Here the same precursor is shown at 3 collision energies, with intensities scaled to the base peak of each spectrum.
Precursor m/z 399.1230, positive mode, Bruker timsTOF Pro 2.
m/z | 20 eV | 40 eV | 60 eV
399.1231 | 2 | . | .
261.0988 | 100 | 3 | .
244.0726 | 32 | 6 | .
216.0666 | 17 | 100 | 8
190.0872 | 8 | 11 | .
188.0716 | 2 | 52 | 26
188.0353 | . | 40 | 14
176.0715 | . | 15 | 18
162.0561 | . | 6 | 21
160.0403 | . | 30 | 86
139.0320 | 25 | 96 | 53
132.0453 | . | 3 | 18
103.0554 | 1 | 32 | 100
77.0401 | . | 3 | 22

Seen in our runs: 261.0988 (C12H13N4O3+) tops the low-energy scan, 103.0554 (C8H7+) tops the high-energy scan.
{"adduct": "[M+H]+", "fragments": "261.0988 C12H13N4O3+; 139.0320 C8H8Cl+; 132.0453 C8H6NO+; 103.0554 C8H7+; 77.0401 C6H5+", "formula": "C20H19ClN4O3", "smiles": "Cc1c(C(=O)NC(C)c2ccccc2Cl)nnn1-c1ccc2c(c1)OCCO2"}
